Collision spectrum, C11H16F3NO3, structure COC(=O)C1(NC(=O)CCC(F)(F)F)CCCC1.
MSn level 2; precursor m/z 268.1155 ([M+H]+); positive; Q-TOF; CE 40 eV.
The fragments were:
m/z,Intensität,Zuordnung
77.0212,0.09,C3H3F2+
84.0821,1.00,C5H10N+
97.0271,0.12,C3H4F3+
125.0218,0.19,C4H4F3O+
